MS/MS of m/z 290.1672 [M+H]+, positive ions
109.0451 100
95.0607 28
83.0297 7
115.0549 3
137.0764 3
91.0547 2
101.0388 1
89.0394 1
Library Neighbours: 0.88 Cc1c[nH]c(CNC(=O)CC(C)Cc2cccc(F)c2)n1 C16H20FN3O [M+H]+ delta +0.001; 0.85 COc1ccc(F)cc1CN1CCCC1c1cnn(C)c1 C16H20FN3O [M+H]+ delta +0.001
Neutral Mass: 289.1590
Formula: C16H20FN3O
Precursor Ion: C16H21FN3O+
Fragments: 109.0451 C7H6F+, 95.0607 C5H7N2+
Diagnostic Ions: 109.0451 = fluorobenzyl
Smiles: CN(Cc1nccn1C)C(=O)C(C)(C)c1ccccc1F
Instrument: Bruker timsTOF Pro 2
Collision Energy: 60 eV
